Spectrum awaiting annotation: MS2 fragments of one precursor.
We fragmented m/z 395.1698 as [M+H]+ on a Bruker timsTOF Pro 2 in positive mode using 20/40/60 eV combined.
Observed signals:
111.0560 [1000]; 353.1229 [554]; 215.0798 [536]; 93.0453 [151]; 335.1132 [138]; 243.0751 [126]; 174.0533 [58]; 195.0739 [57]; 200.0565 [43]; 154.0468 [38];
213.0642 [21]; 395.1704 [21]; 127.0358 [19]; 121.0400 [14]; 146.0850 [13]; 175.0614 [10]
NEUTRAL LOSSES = C3H6 (propene) to 353.1229
FORMULA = C19H21F3N4O2
NAME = 2-methyl-N-[2-(propan-2-yloxy)pyridin-3-yl]-4-(trifluoromethyl)-5,6,7,8-tetrahydroquinazoline-6-carboxamide
SMILES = c1(C)nc2c(c(C(F)(F)F)n1)CC(C(=O)Nc1cccnc1OC(C)C)CC2
